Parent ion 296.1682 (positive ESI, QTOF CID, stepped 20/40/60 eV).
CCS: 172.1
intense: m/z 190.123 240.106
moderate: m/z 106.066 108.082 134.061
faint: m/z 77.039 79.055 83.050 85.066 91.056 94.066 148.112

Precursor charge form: [M+H]+
MolecularFormula: C16H25NO2S
Propose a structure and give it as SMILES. CC(C)CC(=O)Nc1cccc(CS(=O)C(C)(C)C)c1
